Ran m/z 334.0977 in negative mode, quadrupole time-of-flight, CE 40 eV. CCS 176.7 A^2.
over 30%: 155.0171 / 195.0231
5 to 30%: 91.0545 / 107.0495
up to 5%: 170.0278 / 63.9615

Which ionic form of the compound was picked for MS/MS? [M-H]-. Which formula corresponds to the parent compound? C14H17N5O3S. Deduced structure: Cc1cccc(S(=O)(=O)Nc2[nH]nnc2C(=O)N2CCCC2)c1. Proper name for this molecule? 3-methyl-N-[4-(pyrrolidine-1-carbonyl)-1H-1,2,3-triazol-5-yl]benzene-1-sulfonamide.
